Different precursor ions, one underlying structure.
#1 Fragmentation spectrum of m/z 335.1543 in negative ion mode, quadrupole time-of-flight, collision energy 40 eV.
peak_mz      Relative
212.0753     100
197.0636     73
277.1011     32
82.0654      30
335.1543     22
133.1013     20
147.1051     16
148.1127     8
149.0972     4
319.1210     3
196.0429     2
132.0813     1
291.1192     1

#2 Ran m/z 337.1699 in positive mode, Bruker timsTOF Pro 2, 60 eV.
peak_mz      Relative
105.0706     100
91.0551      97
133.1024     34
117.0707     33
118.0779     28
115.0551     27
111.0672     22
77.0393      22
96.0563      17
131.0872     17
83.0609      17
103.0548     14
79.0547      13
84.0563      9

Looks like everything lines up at 336.1616 from 335.1543 as [M-H]-, 336.1626 from 337.1699 as [M+H]+ neutral.
1. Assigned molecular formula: C16H24N4O2S
2. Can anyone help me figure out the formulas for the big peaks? from the [M+H]+ precursor, 133.1024 C10H13+, 118.0779 C9H10+, 117.0707 C9H9+, 115.0551 C9H7+, 111.0672 C4H7N4+
3. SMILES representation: CCn1nnc(C)c1CNS(=O)(=O)c1ccc(C(C)(C)C)cc1
